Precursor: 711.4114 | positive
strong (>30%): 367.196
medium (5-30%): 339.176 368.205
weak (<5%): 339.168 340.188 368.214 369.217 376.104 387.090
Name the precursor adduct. [2M+Na]+
Neutral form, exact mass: 344.2100
What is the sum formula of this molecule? C20H28N2O3
Give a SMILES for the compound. Cc1cc(C)cc(C2(C(=O)NCC3(C(N)=O)CCOCC3)CCC2)c1
MS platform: Bruker timsTOF Pro 2
CE: 60 eV
Collision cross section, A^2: 273.6
